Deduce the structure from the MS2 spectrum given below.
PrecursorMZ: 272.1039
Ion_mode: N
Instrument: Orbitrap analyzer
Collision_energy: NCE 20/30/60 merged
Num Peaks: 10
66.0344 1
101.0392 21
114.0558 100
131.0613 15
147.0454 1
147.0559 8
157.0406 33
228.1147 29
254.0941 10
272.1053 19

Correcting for [M-H]-, the parent compound comes out at 272.1039 + 1.0073 = 273.1112 Da.
5 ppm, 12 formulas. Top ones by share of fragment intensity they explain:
C14H15N3O3 -0.6 ppm, 100%
C6H17ClFN7O2 -1.7 ppm, 99%
C8H16N7O2P +3.2 ppm, 82%
C7H21ClN5O2P -3.5 ppm, 75%
C11H16FN3O4 -4.8 ppm, 85%
The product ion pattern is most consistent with C14H15N3O3 (mass error -0.6 ppm, RDBE 9).
Going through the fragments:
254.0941 C14H12N3O2-, loss of water (H2O)
228.1147 C13H14N3O-, loss of carbon dioxide (CO2)
157.0406 C9H5N2O-, loss of C5H9NO2
131.0613 C8H7N2-, loss of C6H7NO3
114.0558 C5H8NO2-, loss of C9H6N2O
Fragment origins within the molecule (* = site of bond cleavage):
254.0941 *C(=O)C1CCCN1C(=O)Cc1[nH]nc2ccccc12
228.1147 *C1CCCN1C(=O)Cc1[nH]nc2ccccc12
157.0406 *C(=O)Cc1[nH]nc2ccccc12
131.0613 *Cc1[nH]nc2ccccc12
Everything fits O=C(O)C1CCCN1C(=O)Cc1[nH]nc2ccccc12, a C14H15N3O3 molecule.
